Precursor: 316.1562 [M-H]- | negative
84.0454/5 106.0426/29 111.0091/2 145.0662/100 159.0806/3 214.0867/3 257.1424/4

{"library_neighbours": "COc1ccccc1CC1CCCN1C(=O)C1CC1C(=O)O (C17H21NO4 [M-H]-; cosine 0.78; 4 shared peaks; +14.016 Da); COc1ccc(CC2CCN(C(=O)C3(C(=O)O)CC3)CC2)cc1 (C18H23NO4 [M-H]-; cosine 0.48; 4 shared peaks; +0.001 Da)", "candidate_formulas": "C19H19N5 (-1.8 ppm), C18H23NO4 (+2.4 ppm), C18H24ClN3 (-7.6 ppm); 25 CHNOPSFCl formulas within 10 ppm", "formula": "C18H23NO4", "smiles": "COc1ccc(CC2CCCCN2C(=O)C2CC2C(=O)O)cc1", "instrument": "Bruker timsTOF Pro 2", "collision_energy": "40 eV", "ccs": "180.5"}
